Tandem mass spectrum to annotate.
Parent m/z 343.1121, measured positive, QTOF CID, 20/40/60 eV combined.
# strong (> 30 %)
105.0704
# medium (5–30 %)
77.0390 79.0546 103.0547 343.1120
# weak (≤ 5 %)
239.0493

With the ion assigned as [M+H]+, the free molecule has mass 343.1121 - 1.0073 = 342.1048.
We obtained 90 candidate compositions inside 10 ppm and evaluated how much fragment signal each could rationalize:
C26H14O +1.0 ppm, 100%
C15H16F6O2 -1.8 ppm, 100%
C23H15FO2 -2.3 ppm, 100%
C18H18N2O3S +3.0 ppm, 98%
C10H14N8O6 +3.5 ppm, 100%
Coverage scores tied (C18H18N2O3S, C26H14O); formula set to C18H18N2O3S (+3.0 ppm, RDBE 11).
Formulas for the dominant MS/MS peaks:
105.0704 C8H9+, loss of C10H10N2O3S
103.0547 C8H7+, loss of C10H12N2O3S
79.0546 C6H7+, loss of C12H12N2O3S
77.0390 C6H5+, loss of C12H14N2O3S; phenyl
Final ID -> COc1cc(OC)cc(-c2nnc(SCCc3ccccc3)o2)c1 | C18H18N2O3S
